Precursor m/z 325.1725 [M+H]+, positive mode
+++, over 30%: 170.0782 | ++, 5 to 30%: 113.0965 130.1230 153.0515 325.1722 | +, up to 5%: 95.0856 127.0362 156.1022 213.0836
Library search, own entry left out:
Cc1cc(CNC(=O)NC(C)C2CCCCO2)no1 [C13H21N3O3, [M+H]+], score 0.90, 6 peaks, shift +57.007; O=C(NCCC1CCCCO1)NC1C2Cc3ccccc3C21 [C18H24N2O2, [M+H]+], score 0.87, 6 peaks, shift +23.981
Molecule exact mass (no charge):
324.1649
Molecular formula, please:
C17H22F2N2O2
Exercise: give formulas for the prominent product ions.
213.0836 C10H11F2N2O+; 170.0782 C9H10F2N+; 153.0515 C9H7F2+; 130.1230 C7H16NO+; 113.0965 C7H13O+
From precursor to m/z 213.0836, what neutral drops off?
C7H12O
Calc. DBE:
7
Any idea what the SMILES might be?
CC(NC(=O)NC1CC1c1cccc(F)c1F)C1CCOCC1
Identify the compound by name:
3-[2-(2,3-difluorophenyl)cyclopropyl]-1-[1-(oxan-4-yl)ethyl]urea
Instrument:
Bruker timsTOF Pro 2
Energy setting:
20 eV
Collision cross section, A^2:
171.1
